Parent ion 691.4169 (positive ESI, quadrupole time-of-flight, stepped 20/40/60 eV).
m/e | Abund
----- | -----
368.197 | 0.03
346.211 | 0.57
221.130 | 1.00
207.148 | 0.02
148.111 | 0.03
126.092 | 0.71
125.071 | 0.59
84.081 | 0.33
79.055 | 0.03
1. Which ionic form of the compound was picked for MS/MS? [2M+H]+
2. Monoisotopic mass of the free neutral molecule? 345.2052
3. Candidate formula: C19H27N3O3
4. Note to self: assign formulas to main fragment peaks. 346.211 C19H28N3O3+; 221.130 C12H17N2O2+; 126.092 C7H12NO+; 125.071 C6H9N2O+; 84.081 C5H10N+
5. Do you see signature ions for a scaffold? 84.081 = tetrahydropyridinium (piperidine type)
6. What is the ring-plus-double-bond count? 8
7. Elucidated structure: C1CCCN(C(C)=O)C1c1ccc(C(=O)NC2C=CC(CO)C2)n1C
